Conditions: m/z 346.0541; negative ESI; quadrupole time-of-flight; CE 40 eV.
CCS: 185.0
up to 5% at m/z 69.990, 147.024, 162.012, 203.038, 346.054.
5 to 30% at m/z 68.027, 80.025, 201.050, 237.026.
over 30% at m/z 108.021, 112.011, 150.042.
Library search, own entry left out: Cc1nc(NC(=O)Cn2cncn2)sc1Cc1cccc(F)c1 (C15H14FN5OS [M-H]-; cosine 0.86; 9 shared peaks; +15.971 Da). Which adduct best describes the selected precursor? [M-H]-. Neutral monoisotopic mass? 347.0608. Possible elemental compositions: C15H14ClN5OS (+1.8 ppm), C21H6FN5 (+1.9 ppm), C10H16F3N3O3S2 (+8.2 ppm), C13H13F3N3O3P (-9.5 ppm); 101 CHNOPSFCl formulas within 10 ppm. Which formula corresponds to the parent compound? C15H14ClN5OS. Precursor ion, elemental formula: C15H13ClN5OS-. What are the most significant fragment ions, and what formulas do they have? 237.026 C11H10ClN2S-, 201.050 C11H9N2S-, 112.011 C4H4N2S-, 108.021 C4H2N3O-, 80.025 C3H2N3-. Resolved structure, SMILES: Cc1nc(NC(=O)Cn2cncn2)sc1Cc1ccccc1Cl.
